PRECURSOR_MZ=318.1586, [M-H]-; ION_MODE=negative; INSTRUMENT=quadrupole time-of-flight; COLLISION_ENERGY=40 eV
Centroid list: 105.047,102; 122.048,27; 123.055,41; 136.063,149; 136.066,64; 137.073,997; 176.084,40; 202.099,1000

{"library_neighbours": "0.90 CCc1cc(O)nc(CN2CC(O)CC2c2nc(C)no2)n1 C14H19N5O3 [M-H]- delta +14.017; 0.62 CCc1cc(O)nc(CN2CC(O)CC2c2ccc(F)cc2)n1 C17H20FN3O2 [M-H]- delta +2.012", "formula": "C15H21N5O3", "smiles": "CCc1cc(O)nc(CN2CC(OC)CC2c2nc(C)no2)n1"}
